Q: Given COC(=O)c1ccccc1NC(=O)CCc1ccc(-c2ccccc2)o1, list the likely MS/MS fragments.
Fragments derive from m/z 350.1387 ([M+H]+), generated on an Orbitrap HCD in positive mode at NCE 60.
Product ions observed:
<peaks>
92.049 | 27
120.044 | 528
128.062 | 65
129.070 | 83
157.065 | 1000
</peaks>
